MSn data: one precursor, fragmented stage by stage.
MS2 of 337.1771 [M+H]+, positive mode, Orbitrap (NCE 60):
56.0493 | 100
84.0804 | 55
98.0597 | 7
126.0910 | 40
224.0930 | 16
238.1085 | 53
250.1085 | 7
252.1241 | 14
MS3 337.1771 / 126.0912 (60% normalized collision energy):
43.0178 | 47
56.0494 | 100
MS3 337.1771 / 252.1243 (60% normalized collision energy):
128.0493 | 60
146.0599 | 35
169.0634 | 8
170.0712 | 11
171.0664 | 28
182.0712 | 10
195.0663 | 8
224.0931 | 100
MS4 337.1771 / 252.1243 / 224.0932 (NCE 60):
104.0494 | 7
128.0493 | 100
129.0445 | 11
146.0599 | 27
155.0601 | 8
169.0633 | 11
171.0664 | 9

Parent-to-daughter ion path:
C18H21N6O+, minus C11H9N5 gives C7H12NO+
C18H21N6O+, minus C4H7NO gives C14H14N5+, minus C2H4 gives C12H10N5+
Formula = C18H20N6O
Smiles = CC(=O)N1CCCN(c2cc(-c3ccccc3)nc3ncnn23)CC1
